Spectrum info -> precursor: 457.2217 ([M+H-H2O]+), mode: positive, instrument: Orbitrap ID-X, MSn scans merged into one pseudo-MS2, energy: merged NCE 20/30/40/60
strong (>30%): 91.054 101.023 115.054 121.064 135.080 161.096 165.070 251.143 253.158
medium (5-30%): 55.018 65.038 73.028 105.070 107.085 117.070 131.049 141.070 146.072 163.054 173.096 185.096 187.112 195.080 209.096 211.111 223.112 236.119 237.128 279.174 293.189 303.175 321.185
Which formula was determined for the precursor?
C26H33O7+
Proposed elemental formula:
C26H34O8
Compound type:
Pregnane steroids
So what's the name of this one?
Methylprednisolone hemisuccinate
Structural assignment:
CC1CC2C(C(O)CC3(C)C2CCC3(O)C(=O)COC(=O)CCC(=O)O)C2(C)C=CC(=O)C=C12
